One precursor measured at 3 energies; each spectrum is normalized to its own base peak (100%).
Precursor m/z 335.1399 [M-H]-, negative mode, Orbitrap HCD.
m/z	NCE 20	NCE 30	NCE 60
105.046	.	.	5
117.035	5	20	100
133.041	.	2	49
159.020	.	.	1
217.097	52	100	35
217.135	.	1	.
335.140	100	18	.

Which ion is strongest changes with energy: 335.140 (C20H19N2O3-) at the low end, 117.035 (C8H5O-) at the high end.
{"fragments": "217.097 C12H13N2O2-, 133.041 C7H5N2O-, 117.035 C8H5O-", "formula": "C20H20N2O3", "smiles": "c1ccc2oc(C(=O)Nc3ccc(NC(=O)CC(C)C)cc3)cc2c1", "name": "N-{4-[(3-methylbutanoyl)amino]phenyl}-1-benzofuran-2-carboxamide"}
